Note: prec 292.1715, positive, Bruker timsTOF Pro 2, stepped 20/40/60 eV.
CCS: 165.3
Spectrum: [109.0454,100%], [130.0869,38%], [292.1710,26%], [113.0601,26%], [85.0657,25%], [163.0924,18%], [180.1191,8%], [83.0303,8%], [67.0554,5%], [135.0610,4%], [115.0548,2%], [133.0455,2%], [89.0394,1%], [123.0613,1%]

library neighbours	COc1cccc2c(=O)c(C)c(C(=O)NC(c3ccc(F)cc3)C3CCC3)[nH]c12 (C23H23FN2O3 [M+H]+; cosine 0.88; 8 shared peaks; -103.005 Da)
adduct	[M+H]+
neutral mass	291.1635
formula	C17H22FNO2
precursor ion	C17H23FNO2+
diagnostic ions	109.0454 = fluorobenzyl
smiles	O=C(NC1(Cc2cccc(F)c2)CCC1)C1CCOCC1
